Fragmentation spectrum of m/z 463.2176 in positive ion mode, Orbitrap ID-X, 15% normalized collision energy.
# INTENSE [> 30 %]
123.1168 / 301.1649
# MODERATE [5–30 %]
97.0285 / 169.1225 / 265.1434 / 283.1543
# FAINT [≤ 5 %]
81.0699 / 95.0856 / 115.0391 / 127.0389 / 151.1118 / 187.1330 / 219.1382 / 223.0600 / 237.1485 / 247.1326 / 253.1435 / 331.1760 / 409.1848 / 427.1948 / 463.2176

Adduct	[M+H]+
Neutral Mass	462.2101
Formula	C21H34O11
